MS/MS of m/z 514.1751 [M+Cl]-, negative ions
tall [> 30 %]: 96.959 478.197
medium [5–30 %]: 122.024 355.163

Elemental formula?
C26H29N3O6
From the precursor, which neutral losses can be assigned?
ClH (hydrogen chloride) to 478.197
Compound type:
Organoheterocyclic compounds > Pyridines and derivatives > Hydropyridines
Groups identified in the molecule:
ester, methoxy, tertiary amine, nitro, benzene ring
Assigned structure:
COC(=O)C1=C(C)NC(C)=C(C(=O)OCCN(C)Cc2ccccc2)C1c1cccc([N+](=O)[O-])c1
Give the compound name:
Nicardipine
Which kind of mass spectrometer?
Orbitrap ID-X
CE:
NCE 20
